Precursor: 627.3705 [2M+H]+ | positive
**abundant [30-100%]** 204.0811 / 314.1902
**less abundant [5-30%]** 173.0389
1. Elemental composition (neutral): C15H27N3O2S
2. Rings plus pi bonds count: 4
3. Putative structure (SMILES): CCn1cc(S(=O)(=O)N(C)C2CCC(C)(C)CC2)nc1C
4. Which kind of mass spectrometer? Bruker timsTOF Pro 2
5. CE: stepped 20/40/60 eV
6. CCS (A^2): 250.7
